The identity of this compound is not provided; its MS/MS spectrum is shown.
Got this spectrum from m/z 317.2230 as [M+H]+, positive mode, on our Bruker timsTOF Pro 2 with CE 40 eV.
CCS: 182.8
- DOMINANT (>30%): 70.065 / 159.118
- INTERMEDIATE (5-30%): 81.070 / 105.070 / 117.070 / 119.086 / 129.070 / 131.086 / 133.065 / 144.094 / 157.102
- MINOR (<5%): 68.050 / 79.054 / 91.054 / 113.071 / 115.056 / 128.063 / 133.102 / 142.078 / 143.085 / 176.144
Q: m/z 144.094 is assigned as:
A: C11H12+
Q: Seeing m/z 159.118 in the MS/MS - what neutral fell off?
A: C7H14N2O2
Q: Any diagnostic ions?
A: 70.065 = pyrrolinium (proline/pyrrolidine immonium)
Q: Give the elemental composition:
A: C19H28N2O2
Q: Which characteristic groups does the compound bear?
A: alcohol; urea; benzene ring; pyrrolidine
Q: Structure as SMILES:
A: Cc1cccc(C2CCCN2C(=O)NC2CCC(O)CC2)c1C
